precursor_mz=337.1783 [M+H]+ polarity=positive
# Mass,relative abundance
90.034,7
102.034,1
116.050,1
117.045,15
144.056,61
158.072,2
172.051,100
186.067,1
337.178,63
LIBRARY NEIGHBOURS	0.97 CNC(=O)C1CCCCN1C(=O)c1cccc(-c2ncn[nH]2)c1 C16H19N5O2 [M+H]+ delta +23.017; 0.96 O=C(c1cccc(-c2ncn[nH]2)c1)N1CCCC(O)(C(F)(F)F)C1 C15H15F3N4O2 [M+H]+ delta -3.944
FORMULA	C18H20N6O
SMILES	Cn1nccc1C1CCCN(C(=O)c2cccc(-c3ncn[nH]3)c2)C1
INSTRUMENT	Bruker timsTOF Pro 2
COLLISION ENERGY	stepped 20/40/60 eV
